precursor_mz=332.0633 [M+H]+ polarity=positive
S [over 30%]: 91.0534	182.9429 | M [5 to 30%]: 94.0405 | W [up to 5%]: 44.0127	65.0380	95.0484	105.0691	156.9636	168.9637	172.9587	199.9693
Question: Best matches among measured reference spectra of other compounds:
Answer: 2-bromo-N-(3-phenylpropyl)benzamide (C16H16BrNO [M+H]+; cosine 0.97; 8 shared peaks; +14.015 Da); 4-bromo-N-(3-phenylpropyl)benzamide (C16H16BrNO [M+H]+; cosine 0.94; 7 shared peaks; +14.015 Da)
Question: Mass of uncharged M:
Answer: 331.0572
Question: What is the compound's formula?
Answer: C17H18BrNO
Question: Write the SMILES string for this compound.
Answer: O=C(NCCCCc1ccccc1)c1cccc(Br)c1
Question: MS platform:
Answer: Orbitrap ID-X
Question: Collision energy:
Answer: 60% (normalized)
